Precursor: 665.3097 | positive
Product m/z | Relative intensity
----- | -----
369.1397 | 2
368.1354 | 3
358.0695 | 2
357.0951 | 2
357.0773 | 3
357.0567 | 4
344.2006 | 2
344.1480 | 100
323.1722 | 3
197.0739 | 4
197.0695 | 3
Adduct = [2M+Na]+
Formula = C18H19N5O
Smiles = c1ccc(-c2cc(N3CCC4(CCO4)CC3)n3ncnc3n2)cc1
Instrument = Bruker timsTOF Pro 2
Collision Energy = 60 eV
Ccs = 261.3
